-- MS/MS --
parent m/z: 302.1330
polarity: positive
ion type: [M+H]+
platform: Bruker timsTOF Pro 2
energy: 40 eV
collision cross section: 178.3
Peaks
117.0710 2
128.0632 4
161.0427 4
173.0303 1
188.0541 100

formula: C16H19N3OS
smiles: Cc1ncsc1-c1ccc(CN2CCC(C(N)=O)C2)cc1
